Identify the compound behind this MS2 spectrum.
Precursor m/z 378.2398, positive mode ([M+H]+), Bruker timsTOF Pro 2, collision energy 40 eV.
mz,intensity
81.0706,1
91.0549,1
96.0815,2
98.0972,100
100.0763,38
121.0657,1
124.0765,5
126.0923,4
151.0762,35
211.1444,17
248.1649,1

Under [M+H]+, neutral M equals 378.2398 - 1.0073 = 377.2325 Da.
Taking C20H31N3O4 from the 33 candidates at 10 ppm (+2.8 ppm error, RDBE 7).
What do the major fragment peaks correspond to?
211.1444 C11H19N2O2+, loss of C9H13NO2
151.0762 C9H11O2+, loss of C11H21N3O2
124.0765 C7H10NO+, loss of C13H22N2O3
100.0763 C5H10NO+, loss of C15H22N2O3; methylene-morpholinium
98.0972 C6H12N+, loss of C14H20N2O4
Annotated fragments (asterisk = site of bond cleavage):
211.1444 *C(=O)N1CCC(CN2CCOCC2)CC1
151.0762 *Cc1cc(OC)cc(OC)c1
124.0765 *CC1CCN(C(*)=O)CC1
100.0763 *CN1CCOCC1
Everything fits N-[(3,5-dimethoxyphenyl)methyl]-4-[(morpholin-4-yl)methyl]piperidine-1-carboxamide, C20H31N3O4, SMILES COc1cc(CNC(=O)N2CCC(CN3CCOCC3)CC2)cc(OC)c1.
